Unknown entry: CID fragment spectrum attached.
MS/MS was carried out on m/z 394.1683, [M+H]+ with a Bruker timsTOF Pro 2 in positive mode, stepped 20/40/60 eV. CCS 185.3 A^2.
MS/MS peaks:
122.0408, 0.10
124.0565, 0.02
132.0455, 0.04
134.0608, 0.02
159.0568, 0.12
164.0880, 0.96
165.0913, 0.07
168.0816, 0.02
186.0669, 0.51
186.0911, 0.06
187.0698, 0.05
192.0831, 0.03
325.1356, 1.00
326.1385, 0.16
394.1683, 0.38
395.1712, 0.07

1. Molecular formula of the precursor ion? C21H21FN5O2+
2. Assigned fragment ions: 325.1356 C19H18FN2O2+, 186.0911 C12H12NO+, 164.0880 C10H11FN+, 122.0408 C7H5FN+
3. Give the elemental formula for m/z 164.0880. C10H11FN+
4. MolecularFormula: C21H20FN5O2
5. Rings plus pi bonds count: 14
6. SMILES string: O=C(NC1CCCN(c2ccccc2F)C1=O)c1ccccc1Cn1cncn1
